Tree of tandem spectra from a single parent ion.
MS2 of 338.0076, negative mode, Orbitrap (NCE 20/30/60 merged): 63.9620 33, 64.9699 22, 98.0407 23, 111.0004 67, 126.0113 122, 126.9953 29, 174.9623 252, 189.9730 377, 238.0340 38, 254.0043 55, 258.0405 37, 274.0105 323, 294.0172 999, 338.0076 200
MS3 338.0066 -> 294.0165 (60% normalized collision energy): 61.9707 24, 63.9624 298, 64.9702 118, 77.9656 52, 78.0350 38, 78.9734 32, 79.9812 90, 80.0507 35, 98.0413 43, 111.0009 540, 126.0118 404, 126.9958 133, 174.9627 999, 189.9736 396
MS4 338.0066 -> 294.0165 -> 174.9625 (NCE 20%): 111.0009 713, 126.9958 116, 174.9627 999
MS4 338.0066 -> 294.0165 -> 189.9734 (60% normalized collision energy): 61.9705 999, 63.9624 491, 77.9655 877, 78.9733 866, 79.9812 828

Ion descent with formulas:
C12H11ClF2NO4S- -(CO2)-> C11H11ClF2NO2S- -(C5H7F2N)-> C6H4ClO2S-
C12H11ClF2NO4S- -(CO2)-> C11H11ClF2NO2S- -(C5H6F2)-> C6H5ClNO2S-
- Precursor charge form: [M-H]-
- What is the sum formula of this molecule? C12H12ClF2NO4S
- Structure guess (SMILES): C1C(NS(=O)(=O)c2ccc(C(=O)O)cc2Cl)CCC1(F)F
